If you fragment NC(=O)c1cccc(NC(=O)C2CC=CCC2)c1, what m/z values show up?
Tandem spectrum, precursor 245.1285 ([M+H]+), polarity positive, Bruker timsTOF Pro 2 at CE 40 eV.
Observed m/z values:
+++, >30% | 79.054 [C6H7+]	81.070 [C6H9+]	92.050 [C6H6N+]	103.018 [C7H3O+]	120.045 [C7H6NO+]	146.024 [C8H4NO2+]
++, 5-30% | 75.023 [C6H3+]	77.039 [C6H5+]	94.065 [C6H8N+]	107.061 [C6H7N2+]	118.029 [C7H4NO+]	135.055 [C7H7N2O+]	163.051 [C8H7N2O2+]	228.103 [C14H14NO2+]
+, <5% | 65.038 [C5H5+]	80.050 [C5H6N+]	109.065 [C7H9O+]	117.047 [C7H5N2+]	146.061 [C9H8NO+]	174.057 [C10H8NO2+]
Ion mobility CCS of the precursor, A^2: 160.9
